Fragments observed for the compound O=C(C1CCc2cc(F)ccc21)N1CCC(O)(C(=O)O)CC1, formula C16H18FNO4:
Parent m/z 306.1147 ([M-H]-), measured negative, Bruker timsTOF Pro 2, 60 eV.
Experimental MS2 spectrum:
strong (>30%): 69.034 [C4H5O-] 133.045 [C9H6F-]
medium (5-30%): 98.060 [C5H8NO-] 113.039 [C9H5-] 144.067 [C6H10NO3-]
weak (<5%): 126.056 [C6H8NO2-] 145.066 [C10H9O-] 149.041 [C9H6FO-]
